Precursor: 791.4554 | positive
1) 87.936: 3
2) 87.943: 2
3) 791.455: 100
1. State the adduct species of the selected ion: [M+Na]+
2. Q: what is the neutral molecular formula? C41H68O13
3. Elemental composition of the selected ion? C41H68NaO13+
4. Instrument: Orbitrap ID-X
5. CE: NCE 20
